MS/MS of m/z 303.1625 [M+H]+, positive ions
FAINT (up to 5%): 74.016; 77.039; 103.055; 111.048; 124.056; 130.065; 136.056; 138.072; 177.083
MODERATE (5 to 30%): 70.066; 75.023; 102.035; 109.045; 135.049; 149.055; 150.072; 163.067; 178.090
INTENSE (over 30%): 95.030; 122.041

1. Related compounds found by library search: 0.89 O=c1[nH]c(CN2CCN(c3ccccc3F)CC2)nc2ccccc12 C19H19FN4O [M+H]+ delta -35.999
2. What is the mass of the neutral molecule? 302.1543
3. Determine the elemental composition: C16H19FN4O
4. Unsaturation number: 9
5. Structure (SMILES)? Fc1ccccc1N1CCN(Cc2noc(C3CC3)n2)CC1
6. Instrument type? Bruker timsTOF Pro 2
7. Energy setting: 60 eV
8. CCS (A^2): 174.5
